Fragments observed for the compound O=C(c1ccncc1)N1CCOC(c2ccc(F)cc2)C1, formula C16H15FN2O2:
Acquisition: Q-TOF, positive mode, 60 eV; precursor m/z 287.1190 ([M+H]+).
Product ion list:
ms2 = {79.0424: 100, 80.0501: 54, 94.0657: 25, 93.0581: 23, 109.0459: (9, "C7H6F+"), 78.0346: 7, 92.0501: 5, 121.0765: (5, "C7H9N2+")}
CCS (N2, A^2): 174.2
